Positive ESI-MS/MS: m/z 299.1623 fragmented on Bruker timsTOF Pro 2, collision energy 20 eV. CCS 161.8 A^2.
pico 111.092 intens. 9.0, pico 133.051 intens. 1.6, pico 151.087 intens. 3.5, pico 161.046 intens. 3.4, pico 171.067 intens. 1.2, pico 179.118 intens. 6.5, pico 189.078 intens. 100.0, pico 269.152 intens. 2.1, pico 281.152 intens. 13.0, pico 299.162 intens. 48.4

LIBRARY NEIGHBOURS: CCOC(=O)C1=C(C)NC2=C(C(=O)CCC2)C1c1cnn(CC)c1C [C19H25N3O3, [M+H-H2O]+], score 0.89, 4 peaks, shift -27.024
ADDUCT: [M+H]+
NEUTRAL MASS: 298.1542
CANDIDATE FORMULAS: C15H18N6O (+2.7 ppm), C19H22O3 (-6.3 ppm), C12H28ClN2O2P (-9.0 ppm), C13H28Cl2N2O (-9.5 ppm); 29 CHNOPSFCl formulas within 10 ppm
FORMULA: C15H18N6O
SMILES: Cc1nn(C)c(C)c1C1OCCC1Nc1nccc(C#N)n1
